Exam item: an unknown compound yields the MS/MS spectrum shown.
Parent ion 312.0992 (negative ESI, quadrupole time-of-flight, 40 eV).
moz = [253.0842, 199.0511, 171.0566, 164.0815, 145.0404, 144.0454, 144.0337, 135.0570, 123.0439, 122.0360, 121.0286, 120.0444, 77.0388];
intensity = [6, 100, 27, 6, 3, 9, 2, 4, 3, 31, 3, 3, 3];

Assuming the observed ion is [M-H]-, M is 312.0992 + 1.0073 = 313.1065 Da.
46 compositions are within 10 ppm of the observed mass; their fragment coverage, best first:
C16H15N3O4 +0.7 ppm, 100%
C11H16ClN7O2 +3.4 ppm, 100%
C10H16N7O3P +4.0 ppm, 100%
Coverage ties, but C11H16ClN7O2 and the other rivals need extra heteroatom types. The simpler C16H15N3O4 is right (+0.7 ppm; RDBE 11).
Peak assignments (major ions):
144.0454 C9H6NO-, loss of C7H8N2O3
135.0570 C7H7N2O-, loss of C9H7NO3
Output: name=4-[1-(3-methyl-1,2,4-oxadiazol-5-yl)-2-azabicyclo[2.1.1]hexane-2-carbonyl]benzoic acid; formula=C16H15N3O4; smiles=Cc1noc(C23CC(CN2C(=O)c2ccc(C(=O)O)cc2)C3)n1
Why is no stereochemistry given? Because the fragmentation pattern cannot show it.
